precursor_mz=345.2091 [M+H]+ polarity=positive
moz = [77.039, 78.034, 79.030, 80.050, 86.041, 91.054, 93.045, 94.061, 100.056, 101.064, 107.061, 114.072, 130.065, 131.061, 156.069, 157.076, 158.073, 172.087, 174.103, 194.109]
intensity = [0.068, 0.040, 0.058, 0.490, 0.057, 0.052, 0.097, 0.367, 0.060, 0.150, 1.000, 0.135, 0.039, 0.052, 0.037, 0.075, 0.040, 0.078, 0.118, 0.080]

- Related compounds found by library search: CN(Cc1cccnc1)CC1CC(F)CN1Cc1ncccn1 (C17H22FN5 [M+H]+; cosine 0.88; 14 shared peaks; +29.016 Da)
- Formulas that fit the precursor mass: C19H25FN4O (+1.7 ppm), C20H34Cl2 (-5.6 ppm), C15H31ClF2N2O2 (-6.9 ppm), C13H30ClFN4O3 (+8.1 ppm), C12H30FN4O4P (+8.6 ppm); 32 CHNOPSFCl formulas within 10 ppm
- Top-ranked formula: C19H25FN4O
- PRECURSOR_FORMULA: C19H26FN4O+
- Please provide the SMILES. CN(Cc1ccc(CO)cc1)CC1CC(F)CN1Cc1ncccn1
- Instrument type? Bruker timsTOF Pro 2
- Collision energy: 60 eV
- Collision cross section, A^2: 178.7
